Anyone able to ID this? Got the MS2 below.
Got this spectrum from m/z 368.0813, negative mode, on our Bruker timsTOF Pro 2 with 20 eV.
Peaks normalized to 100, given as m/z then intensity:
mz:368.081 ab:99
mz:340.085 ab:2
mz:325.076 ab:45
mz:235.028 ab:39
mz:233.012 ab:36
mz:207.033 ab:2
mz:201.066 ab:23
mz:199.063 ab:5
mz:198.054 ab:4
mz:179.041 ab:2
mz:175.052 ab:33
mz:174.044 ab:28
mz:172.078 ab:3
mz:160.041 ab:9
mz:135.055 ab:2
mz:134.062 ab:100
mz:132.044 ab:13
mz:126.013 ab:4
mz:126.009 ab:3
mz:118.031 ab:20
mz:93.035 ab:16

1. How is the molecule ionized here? [M-H]-
2. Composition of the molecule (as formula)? C19H16ClN3O3
3. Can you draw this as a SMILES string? O=C(Cc1noc2ccccc12)NC1CCN(c2ccc(Cl)cc2)C1=O
4. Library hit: 2-(1,2-benzoxazol-3-yl)-N-[1-(4-chlorophenyl)-2-oxopyrrolidin-3-yl]acetamide
